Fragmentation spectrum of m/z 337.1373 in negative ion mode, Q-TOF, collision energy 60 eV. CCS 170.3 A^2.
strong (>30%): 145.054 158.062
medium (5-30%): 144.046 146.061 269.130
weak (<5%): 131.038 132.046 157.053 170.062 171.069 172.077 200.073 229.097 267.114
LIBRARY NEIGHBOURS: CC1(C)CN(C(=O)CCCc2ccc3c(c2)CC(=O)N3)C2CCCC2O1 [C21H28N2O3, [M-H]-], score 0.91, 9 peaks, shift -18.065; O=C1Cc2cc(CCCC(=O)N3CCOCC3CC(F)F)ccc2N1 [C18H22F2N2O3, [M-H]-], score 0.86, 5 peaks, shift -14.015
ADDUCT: [M-H]-
NEUTRAL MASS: 338.1442
CANDIDATE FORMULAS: C17H20F2N2O3 (+1.1 ppm), C11H22F4N2O5 (-5.6 ppm), C10H17F3N8O2 (+5.7 ppm), C18H27O2PS (-7.0 ppm); 52 CHNOPSFCl formulas within 10 ppm
FORMULA: C17H20F2N2O3
SMILES: O=C1Cc2cc(CCCC(=O)N3CCC(OC(F)F)C3)ccc2N1
